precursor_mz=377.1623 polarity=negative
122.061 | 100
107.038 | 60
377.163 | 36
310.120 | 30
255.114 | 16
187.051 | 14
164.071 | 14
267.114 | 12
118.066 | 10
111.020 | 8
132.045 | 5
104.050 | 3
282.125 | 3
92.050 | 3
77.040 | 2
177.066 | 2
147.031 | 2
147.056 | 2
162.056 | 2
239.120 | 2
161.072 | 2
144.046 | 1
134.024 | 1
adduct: [M-H]-
neutral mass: 378.1692
candidate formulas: C10H27FN6O6S (-0.3 ppm), C21H22N4O3 (+1.0 ppm), C11H28F2N6O2S2 (+3.3 ppm); 87 CHNOPSFCl formulas within 10 ppm
formula: C21H22N4O3
fragments: 255.114 C15H15N2O2-; 164.071 C9H10NO2-; 122.061 C7H8NO-
smiles: COc1cccc(NC(=O)CN(Cc2nc(C3CC3)no2)c2ccccc2)c1
instrument: Bruker timsTOF Pro 2
collision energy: 20/40/60 eV combined
ccs: 199.5
